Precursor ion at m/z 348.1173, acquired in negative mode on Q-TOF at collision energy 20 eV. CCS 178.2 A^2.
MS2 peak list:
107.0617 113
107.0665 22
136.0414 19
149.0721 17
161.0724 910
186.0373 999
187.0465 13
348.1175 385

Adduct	[M-H]-
Formula	C17H17F2N3O3
Smiles	Cc1cccc(NC(=O)CCNC(=O)c2cccc(OC(F)F)c2)n1
